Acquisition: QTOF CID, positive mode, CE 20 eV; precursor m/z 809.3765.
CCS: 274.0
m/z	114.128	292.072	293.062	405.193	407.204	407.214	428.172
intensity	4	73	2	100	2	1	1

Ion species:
[2M+H]+
Suggest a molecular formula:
C23H24N4O3
For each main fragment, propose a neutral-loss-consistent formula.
405.193 C23H25N4O3+; 292.072 C16H10N3O3+; 114.128 C7H16N+
Connectivity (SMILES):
CC1CC(C)CN(C(=O)c2ccccc2NC(=O)c2n[nH]c3ccccc3c2=O)C1
